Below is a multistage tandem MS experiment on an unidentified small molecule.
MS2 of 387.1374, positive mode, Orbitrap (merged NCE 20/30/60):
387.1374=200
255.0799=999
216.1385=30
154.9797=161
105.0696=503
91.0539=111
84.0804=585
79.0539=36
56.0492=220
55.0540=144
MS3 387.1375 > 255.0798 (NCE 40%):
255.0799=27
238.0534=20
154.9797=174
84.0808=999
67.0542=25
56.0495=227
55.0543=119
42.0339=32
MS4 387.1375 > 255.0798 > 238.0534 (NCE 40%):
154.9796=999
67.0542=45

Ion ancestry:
C20H23N2O4S+ -(C9H8O)-> C11H15N2O3S+ -(H3N)-> C11H12NO3S+
1. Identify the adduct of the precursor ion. [M+H]+
2. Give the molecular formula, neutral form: C20H22N2O4S
3. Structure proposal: O=C(O)c1ccc(C(=O)NC2CCN(C(=O)CCc3ccccc3)CC2)s1
